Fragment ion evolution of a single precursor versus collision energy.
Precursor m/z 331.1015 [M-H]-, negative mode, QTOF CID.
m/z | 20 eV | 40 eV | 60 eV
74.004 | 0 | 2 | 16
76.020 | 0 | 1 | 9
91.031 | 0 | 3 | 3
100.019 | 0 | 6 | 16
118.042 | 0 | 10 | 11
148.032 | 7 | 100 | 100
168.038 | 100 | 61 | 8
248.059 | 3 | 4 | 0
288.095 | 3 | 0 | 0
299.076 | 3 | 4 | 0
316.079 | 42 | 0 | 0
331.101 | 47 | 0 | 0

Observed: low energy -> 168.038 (C7H4F2N3-) base peak; high energy -> 148.032 (C7H3FN3-) base peak.
Molecular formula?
C16H14F2N4O2
2D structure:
COc1ccccc1CNC(=O)c1ccc2nnc(C(F)F)n2c1
Title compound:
3-(difluoromethyl)-N-[(2-methoxyphenyl)methyl]-[1,2,4]triazolo[4,3-a]pyridine-6-carboxamide
